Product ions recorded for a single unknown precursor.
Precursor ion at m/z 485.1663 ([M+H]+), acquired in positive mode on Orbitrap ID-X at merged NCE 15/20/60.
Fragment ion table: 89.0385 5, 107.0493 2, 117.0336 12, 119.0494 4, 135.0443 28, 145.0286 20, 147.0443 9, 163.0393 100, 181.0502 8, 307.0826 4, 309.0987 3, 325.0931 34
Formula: C22H28O12
Groups: ester, lactone, phenol, alcohol, glycoside, benzene ring
Smiles: CC(COC1OC(COC(=O)C=Cc2ccc(O)c(O)c2)C(O)C(O)C1O)C1(O)COC(=O)C1
